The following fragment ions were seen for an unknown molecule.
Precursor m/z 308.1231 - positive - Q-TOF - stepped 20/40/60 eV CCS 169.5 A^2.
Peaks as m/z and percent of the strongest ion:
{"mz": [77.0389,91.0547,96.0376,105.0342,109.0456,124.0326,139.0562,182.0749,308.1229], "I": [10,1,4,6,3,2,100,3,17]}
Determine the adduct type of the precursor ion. [M+H]+. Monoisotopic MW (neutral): 307.1155. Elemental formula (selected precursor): C15H19FN3OS+. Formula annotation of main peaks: 182.0749 C8H12N3S+, 139.0562 C8H8FO+, 105.0342 C7H5O+, 96.0376 C6H5F+, 77.0389 C6H5+. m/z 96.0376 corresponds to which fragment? C6H5F+. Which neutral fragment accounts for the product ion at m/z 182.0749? C7H7FO. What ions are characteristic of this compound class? 109.0456 = fluorobenzyl; 77.0389 = phenyl. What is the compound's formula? C15H18FN3OS. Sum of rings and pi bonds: 8. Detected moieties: methoxy, thioether, benzene ring, aryl fluoride. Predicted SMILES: COc1ccc(CSc2nnc3n2CCCCC3)cc1F.
